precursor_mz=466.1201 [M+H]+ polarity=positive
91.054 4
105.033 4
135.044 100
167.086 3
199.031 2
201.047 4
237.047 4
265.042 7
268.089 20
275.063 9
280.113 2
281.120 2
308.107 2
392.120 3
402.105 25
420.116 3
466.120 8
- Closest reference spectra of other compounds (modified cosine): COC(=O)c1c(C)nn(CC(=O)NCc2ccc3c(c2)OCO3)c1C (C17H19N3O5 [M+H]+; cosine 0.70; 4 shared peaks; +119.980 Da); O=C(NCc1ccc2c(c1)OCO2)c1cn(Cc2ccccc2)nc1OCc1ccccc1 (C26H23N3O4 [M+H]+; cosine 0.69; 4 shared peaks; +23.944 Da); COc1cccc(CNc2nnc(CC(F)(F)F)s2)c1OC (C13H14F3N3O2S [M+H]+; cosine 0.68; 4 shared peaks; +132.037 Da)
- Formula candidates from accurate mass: C29H20ClNO3 (-0.7 ppm), C17H23NO14 (+2.1 ppm), C28H12FN7 (-2.1 ppm), C19H23N5O5S2 (-2.7 ppm), C19H20F5N3O3S (-3.7 ppm); 167 CHNOPSFCl formulas within 5 ppm
- Empirical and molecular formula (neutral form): C29H20ClNO3
- What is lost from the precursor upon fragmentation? CH2O2 (formic acid (or H2O + CO)) to 420.116
- Write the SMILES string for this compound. O=C(O)c1cccc(CN2C(=O)C(=C(c3ccccc3)c3ccc(Cl)cc3)c3ccccc32)c1
- Instrument: Orbitrap ID-X
- Which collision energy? NCE 45%
